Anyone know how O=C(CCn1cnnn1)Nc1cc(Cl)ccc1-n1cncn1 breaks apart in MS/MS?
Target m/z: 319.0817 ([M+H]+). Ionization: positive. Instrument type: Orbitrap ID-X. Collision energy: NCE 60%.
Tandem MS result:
# Large (over 30%)
43.0178 [C2H3O+],55.0290,133.0633,168.0322,178.0166 [C8H5ClN3+]
# Medium (5 to 30%)
102.9700,169.0634,177.0213,204.0322,220.0385 [C9H7ClN5+],231.0432 [C11H8ClN4+]
